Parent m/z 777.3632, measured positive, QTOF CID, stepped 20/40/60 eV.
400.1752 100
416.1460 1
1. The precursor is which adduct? [2M+Na]+
2. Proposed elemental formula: C21H23N5O2
3. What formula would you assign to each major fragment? 400.1752 C21H23N5NaO2+
